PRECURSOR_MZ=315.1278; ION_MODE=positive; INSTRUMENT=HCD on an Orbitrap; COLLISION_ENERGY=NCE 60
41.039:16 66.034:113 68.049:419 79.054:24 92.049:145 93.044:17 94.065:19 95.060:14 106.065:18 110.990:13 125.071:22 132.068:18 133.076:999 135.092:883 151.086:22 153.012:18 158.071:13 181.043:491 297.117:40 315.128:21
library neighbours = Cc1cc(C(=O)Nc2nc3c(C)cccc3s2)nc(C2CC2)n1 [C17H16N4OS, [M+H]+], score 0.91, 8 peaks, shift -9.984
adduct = [M+H]+
candidate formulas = C11H21F2N2O4P (-0.6 ppm), C16H18N4OS (+1.2 ppm), C14H20FN2O3P (+3.1 ppm), C8H22N6O3S2 (+3.3 ppm), C15H23ClN2OS (-4.6 ppm); 21 CHNOPSFCl formulas within 5 ppm
formula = C16H18N4OS
neutral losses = H2O (water) to 297.117
smiles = Cc1cc(C(=O)Nc2nc3c(s2)CCCC3)nc(C2CC2)n1
